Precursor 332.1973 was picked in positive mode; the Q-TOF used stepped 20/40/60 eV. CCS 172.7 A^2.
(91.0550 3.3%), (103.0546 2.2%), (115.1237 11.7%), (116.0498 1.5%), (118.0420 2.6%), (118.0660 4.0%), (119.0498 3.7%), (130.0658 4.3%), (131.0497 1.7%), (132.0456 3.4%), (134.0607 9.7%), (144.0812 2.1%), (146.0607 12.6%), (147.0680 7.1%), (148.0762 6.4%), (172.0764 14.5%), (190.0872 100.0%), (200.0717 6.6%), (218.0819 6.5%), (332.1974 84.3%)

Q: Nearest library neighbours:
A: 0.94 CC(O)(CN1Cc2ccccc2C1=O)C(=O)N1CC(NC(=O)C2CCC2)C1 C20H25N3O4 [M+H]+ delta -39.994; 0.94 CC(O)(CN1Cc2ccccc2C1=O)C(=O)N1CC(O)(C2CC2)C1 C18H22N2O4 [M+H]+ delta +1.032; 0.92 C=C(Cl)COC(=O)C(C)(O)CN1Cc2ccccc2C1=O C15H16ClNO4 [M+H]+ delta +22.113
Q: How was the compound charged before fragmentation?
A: [M+H]+
Q: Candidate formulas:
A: C18H25N3O3 (+1.3 ppm), C14H29F3NO2P (+3.7 ppm), C13H26ClN7O (+3.9 ppm), C12H27F2N3O5 (-5.6 ppm); 24 CHNOPSFCl formulas within 10 ppm
Q: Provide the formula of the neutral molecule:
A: C18H25N3O3
Q: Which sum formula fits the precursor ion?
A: C18H26N3O3+
Q: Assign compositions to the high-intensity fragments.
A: 190.0872 C11H12NO2+, 172.0764 C11H10NO+, 146.0607 C9H8NO+, 134.0607 C8H8NO+, 115.1237 C6H15N2+
Q: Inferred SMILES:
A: C1CCN(C(=O)C(C)(O)CN2Cc3ccccc3C2=O)CCN1C
